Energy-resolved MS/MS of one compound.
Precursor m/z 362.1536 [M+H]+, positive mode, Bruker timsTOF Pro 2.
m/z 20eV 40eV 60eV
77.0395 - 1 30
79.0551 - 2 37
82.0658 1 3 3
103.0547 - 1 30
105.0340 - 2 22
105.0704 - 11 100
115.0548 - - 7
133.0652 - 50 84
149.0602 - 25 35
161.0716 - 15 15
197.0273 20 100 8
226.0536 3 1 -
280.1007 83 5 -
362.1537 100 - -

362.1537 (C18H24N3O3S+) is most intense at low collision energy but is overtaken by 105.0704 (C8H9+) at high collision energy.
- Anyone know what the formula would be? C18H23N3O3S
- Proposed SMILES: Cc1cnn(C2CCCN(S(=O)(=O)c3ccc4c(c3)CCCO4)C2)c1
